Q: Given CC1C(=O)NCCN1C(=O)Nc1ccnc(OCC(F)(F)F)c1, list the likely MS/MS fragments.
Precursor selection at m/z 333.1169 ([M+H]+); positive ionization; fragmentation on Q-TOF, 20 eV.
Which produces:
219.0384,100; 333.1173,66; 115.0868,16; 87.0917,5; 113.0713,2
